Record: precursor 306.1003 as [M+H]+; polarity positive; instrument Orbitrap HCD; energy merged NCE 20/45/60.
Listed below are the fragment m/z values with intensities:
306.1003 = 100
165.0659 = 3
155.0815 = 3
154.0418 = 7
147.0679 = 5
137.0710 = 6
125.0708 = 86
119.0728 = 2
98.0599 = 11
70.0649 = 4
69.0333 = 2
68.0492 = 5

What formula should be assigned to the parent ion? C15H17ClN3O2+
Interpret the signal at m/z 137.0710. C7H9N2O+
MolecularFormula: C15H16ClN3O2
Note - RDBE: 9
Structure, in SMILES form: Cc1ccc(NC(=O)Cn2cnc(C)c(C)c2=O)cc1Cl
